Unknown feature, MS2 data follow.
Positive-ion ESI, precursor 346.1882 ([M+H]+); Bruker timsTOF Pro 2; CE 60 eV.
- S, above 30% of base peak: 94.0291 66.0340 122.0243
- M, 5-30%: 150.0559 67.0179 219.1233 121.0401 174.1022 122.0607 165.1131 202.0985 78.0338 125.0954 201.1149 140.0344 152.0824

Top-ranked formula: C17H23N5O3. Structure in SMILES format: CCOc1cc(C(=O)N2CCOC(c3nc(C(C)C)n[nH]3)C2)ccn1.
